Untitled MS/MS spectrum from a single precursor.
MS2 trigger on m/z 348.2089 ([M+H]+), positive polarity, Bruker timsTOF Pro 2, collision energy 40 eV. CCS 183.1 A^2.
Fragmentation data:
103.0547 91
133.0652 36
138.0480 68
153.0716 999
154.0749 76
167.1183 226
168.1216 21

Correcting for [M+H]+, the parent compound comes out at 348.2089 - 1.0073 = 347.2016 Da.
Tolerance 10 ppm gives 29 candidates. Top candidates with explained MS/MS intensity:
C20H30NO2P +0.6 ppm, 94%
C19H26FN3O2 +2.1 ppm, 99%
C19H29N3OS -4.3 ppm, 94%
C22H25N3O +5.4 ppm, 94%
C15H22FN9 +9.8 ppm, 94%
Record: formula C19H26FN3O2; mass accuracy +2.1 ppm; RDBE 8; chosen by fragment support.
Breaking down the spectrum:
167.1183 C9H15N2O+, loss of C10H12FNO
153.0716 C9H10FO+, loss of C10H17N3O
133.0652 C9H9O+, loss of C10H18FN3O
103.0547 C8H7+, loss of C11H20FN3O2
Pieces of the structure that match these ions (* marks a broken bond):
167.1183 *C1CCOC1c1nccn1CC
153.0716 *C(C)c1ccc(OC)cc1F
133.0652 *c1cc(OC)ccc1C(*)C
Confirmed: c1(F)cc(OC)ccc1C(C)NCC1CCOC1c1nccn1CC (C19H26FN3O2).
